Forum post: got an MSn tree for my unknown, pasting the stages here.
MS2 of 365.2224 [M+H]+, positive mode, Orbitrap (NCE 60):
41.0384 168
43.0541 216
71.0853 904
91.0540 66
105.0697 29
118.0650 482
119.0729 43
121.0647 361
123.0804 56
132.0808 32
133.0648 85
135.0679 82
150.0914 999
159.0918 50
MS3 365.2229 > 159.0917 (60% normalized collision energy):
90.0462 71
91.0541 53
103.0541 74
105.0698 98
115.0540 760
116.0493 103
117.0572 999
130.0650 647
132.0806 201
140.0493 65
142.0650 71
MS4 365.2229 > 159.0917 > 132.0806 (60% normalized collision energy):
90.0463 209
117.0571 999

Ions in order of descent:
C23H29N2O2+ -(C13H18O2)-> C10H11N2+ -(CHN)-> C9H10N+
FORMULA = C23H28N2O2
SMILES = CCC(CC)C(=O)NCC(c1ccc(OC)cc1)c1c[nH]c2ccccc12
NAME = 2-ethyl-N-[2-(1H-indol-3-yl)-2-(4-methoxyphenyl)ethyl]butanamide
